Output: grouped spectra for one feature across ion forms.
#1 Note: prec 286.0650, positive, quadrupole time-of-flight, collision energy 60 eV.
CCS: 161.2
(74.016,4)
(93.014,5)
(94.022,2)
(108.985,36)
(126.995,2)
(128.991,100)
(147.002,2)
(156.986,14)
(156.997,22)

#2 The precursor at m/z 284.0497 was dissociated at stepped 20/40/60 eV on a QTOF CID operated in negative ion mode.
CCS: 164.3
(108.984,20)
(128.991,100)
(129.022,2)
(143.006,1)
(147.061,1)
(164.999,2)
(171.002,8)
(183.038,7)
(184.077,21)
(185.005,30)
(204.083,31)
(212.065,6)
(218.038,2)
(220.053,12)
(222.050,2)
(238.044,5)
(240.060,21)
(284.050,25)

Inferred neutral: 285.0577 from 286.0650 as [M+H]+; 285.0570 from 284.0497 as [M-H]-
- Neutral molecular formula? C13H13ClFNO3
- What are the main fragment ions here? from the [M-H]- precursor, 240.060 C12H12ClFNO-; 204.083 C12H11FNO-; 184.077 C12H10NO-; 128.991 C6H3ClF-; 108.984 C6H2Cl-
- Give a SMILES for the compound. O=C(O)CN(CC1CC1)C(=O)c1ccc(Cl)c(F)c1
